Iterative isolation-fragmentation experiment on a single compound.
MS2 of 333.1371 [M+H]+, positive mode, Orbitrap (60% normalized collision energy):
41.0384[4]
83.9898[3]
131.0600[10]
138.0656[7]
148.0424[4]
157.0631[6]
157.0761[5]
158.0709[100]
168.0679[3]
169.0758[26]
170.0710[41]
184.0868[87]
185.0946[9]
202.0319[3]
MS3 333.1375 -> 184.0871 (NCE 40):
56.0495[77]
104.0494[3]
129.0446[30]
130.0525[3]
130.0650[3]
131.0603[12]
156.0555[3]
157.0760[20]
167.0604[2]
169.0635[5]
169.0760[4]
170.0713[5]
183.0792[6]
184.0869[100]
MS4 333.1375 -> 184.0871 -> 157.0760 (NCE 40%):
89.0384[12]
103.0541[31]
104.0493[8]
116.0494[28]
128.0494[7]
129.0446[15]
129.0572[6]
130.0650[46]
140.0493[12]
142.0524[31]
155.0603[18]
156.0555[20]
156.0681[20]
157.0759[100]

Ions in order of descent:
C16H21N4O2S+ -(C5H11NO2S)-> C11H10N3+ -(CHN)-> C10H9N2+
formula: C16H20N4O2S
smiles: CN(CC1CN(c2ncnc3ccccc23)C1)S(=O)(=O)C1CC1
